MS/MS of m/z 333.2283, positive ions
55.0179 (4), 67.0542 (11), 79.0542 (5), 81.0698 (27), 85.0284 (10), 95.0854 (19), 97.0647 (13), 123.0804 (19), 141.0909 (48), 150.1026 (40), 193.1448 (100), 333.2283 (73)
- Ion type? [M+H]+
- Formula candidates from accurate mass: C18H28N4O2 (-0.6 ppm), C13H29ClN8 (+2.0 ppm), C11H28N10S (-2.7 ppm), C13H28F4N4O (+3.3 ppm), C17H32O6 (+3.4 ppm); 8 CHNOPSFCl formulas within 5 ppm
- Give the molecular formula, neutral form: C18H28N4O2
- Any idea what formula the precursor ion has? C18H29N4O2+
- What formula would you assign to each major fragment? 193.1448 C10H17N4+, 150.1026 C8H12N3+, 141.0909 C8H13O2+
- Please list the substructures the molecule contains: amide; piperazine; pyrazole
- Identify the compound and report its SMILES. O=C(CCC1CCCCO1)N1CCN(c2cc(C3CC3)[nH]n2)CC1
- Instrument: Orbitrap ID-X
- Collision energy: stepped or merged NCE 20/30/60
